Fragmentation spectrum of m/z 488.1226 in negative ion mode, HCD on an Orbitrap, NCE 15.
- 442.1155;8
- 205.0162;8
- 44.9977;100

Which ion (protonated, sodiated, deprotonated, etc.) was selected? [M+HCOO]-
Possible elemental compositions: C22H22ClN3O5 (-0.9 ppm), C17H23Cl2N7O3 (+1.0 ppm), C12H26Cl2F3N7OS (-1.1 ppm); 122 CHNOPSFCl formulas within 5 ppm
Neutral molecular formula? C22H22ClN3O5
Assign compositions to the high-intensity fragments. 442.1155 C22H21ClN3O5-
Substructures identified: amide; methoxy; benzene ring; aryl chloride
SMILES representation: COc1cc(C(=O)NCCn2nc(-c3ccc(Cl)cc3)ccc2=O)cc(OC)c1OC
